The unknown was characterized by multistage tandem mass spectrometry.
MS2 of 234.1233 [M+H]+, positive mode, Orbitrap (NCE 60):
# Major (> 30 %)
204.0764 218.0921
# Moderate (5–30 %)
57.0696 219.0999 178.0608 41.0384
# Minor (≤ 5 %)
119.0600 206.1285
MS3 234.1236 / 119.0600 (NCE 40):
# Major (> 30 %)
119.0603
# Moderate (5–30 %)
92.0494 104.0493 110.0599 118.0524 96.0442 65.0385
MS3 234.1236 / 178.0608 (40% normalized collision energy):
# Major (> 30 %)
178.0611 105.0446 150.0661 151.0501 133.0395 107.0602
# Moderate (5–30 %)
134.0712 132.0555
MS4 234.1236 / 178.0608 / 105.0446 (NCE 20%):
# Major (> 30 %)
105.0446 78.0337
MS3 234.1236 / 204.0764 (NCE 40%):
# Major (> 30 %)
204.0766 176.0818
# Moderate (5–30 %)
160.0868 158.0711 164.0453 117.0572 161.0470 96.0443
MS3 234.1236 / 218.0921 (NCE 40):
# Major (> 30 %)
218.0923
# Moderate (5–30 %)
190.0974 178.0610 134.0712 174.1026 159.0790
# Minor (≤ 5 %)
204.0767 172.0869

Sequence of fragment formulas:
C12H16N3O2+, minus C4H8 gives C8H8N3O2+
C12H16N3O2+, minus C2H6 gives C10H10N3O2+
C12H16N3O2+, minus CH4 gives C11H12N3O2+
Q: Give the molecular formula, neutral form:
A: C12H15N3O2
Q: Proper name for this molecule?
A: 3-tert-butyl-1-methyl-1H-pyrazolo[3,4-b]pyridine-5-carboxylic acid
Q: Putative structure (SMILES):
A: CC(C)(C)c1nn(C)c2ncc(C(=O)O)cc12
